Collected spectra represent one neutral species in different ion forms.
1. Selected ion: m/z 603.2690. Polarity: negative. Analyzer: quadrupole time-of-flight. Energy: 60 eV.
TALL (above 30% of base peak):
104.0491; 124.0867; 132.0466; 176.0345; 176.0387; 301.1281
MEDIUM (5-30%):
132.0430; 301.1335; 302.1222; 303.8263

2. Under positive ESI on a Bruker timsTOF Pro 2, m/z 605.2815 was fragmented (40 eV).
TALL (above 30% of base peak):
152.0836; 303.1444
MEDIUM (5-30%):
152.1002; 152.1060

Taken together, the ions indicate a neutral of 302.1381 from 603.2690 as [2M-H]-; 302.1371 from 605.2815 as [2M+H]+.
Chemical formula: C15H18N4O3
For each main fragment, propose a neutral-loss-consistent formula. from the [2M+H]+ precursor, 303.1444 C15H19N4O3+, 152.0836 C7H10N3O+
Which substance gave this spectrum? 3-({[(1,3,5-trimethyl-1H-pyrazol-4-yl)carbamoyl]amino}methyl)benzoic acid
Q: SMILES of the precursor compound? Cc1nn(C)c(C)c1NC(=O)NCc1cccc(C(=O)O)c1
